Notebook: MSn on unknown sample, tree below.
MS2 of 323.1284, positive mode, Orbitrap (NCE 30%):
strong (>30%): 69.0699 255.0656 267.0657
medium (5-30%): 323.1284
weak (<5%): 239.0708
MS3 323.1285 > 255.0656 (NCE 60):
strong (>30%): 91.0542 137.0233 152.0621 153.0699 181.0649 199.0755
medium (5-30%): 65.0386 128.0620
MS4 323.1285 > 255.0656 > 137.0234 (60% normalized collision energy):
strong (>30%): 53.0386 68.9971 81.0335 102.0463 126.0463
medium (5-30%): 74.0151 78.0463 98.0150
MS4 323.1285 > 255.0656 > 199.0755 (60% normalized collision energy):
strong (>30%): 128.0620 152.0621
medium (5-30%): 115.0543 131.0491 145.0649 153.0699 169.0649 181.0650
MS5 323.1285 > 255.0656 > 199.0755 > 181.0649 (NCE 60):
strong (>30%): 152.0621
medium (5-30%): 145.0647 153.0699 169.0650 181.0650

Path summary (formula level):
C20H19O4+ -(C5H8)-> C15H11O4+ -(C2O2)-> C13H11O2+ -(H2O)-> C13H9O+
ADDUCT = [M+H]+
FORMULA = C20H18O4
SMILES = CC(C)=CCc1cc(-c2coc3cc(O)ccc3c2=O)ccc1O
NAME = Neobavaisoflavone
